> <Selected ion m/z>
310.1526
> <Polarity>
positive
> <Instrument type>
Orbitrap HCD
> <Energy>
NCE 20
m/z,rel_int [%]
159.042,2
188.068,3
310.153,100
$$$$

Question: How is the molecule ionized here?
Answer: [M+H]+
Question: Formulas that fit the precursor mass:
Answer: C16H18F3N3 (+0.1 ppm), C14H15N9 (+0.9 ppm), C10H20FN5O5 (+1.5 ppm), C13H19F4N3O (-3.6 ppm), C13H25ClFN3S (+3.7 ppm); 9 CHNOPSFCl formulas within 5 ppm
Question: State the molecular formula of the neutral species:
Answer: C16H18F3N3
Question: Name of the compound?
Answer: 4-methyl-1-[(1-{[4-(trifluoromethyl)phenyl]methyl}azetidin-3-yl)methyl]-1H-pyrazole
Question: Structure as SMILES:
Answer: Cc1cnn(CC2CN(Cc3ccc(C(F)(F)F)cc3)C2)c1
